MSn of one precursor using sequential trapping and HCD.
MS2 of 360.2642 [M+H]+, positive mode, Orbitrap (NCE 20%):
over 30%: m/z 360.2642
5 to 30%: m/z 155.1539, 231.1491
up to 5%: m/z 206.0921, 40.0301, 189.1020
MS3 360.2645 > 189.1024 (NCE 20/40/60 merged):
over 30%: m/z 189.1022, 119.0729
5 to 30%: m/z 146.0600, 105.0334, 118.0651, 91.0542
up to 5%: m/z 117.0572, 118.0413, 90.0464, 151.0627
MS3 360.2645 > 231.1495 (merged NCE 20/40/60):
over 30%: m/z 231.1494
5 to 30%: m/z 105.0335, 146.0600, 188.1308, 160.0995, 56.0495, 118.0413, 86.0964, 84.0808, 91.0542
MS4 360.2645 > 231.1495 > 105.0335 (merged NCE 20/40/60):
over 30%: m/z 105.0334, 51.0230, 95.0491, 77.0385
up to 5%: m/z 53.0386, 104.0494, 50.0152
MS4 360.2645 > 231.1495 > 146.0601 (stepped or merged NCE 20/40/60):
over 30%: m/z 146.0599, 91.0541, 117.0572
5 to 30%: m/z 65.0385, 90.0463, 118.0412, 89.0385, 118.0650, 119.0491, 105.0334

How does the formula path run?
C21H34N3O2+ -(C10H21NO)-> C11H13N2O+
C21H34N3O2+ -(C7H15NO)-> C14H19N2O+ -(C7H14N2)-> C7H5O+
C21H34N3O2+ -(C7H15NO)-> C14H19N2O+ -(C5H11N)-> C9H8NO+
- Which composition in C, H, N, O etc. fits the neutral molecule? C21H33N3O2
- Please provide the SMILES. CC(C)N1CCN(c2ccc(C(=O)NCC3CCCCC3O)cc2)CC1
